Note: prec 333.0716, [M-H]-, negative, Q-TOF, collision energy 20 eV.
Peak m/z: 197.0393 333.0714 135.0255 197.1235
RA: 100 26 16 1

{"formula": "C16H15FN2O3S", "fragments": "197.0393 C8H9N2O2S-; 135.0255 C8H4FO-", "name": "1-[2-(2-fluorophenyl)acetyl]-2,3-dihydro-1H-indole-6-sulfonamide", "smiles": "c1cccc(CC(=O)N2CCc3ccc(S(N)(=O)=O)cc32)c1F"}
